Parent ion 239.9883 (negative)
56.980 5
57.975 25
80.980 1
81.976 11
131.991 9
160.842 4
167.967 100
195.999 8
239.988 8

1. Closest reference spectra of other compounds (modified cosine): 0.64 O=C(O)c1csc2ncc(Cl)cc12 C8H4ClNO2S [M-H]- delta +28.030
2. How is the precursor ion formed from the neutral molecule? [M-H]-
3. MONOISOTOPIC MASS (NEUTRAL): 240.9964
4. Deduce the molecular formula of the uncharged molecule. C10H8ClNO2S
5. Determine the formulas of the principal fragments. 195.999 C9H7ClNS-; 167.967 C7H3ClNS-; 131.991 C7H2NS-
6. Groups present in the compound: carboxylic acid, benzene ring, thiazole, aryl chloride
7. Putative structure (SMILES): O=C(O)CCc1nc2cc(Cl)ccc2s1
8. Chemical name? 3-(5-chloro-1,3-benzothiazol-2-yl)propanoic acid
9. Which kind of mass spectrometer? Orbitrap ID-X, MSn scans merged into one pseudo-MS2
10. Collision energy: merged NCE 20/30/40/60
